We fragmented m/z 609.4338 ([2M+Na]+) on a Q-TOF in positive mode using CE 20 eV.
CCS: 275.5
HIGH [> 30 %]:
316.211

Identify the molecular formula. C15H27N5O. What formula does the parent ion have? C30H54N10NaO2+. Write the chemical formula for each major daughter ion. 316.211 C15H27N5NaO+. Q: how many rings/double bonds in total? 5.
